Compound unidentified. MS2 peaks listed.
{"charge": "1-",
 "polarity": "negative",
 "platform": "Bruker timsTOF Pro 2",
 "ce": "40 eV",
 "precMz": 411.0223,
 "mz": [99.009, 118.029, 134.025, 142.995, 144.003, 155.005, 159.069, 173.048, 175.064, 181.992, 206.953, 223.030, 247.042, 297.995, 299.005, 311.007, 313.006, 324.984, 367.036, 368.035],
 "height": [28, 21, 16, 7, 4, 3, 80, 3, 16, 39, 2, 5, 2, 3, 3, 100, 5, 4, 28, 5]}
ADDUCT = [M-H]-
FORMULA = C17H14ClFN2O5S
GROUPS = carboxylic acid, lactam, aniline nitrogen, sulfonamide, benzene ring, aryl fluoride, aryl chloride
SMILES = O=C(O)C1CC(=O)N(c2ccc(S(=O)(=O)Nc3cccc(Cl)c3F)cc2)C1
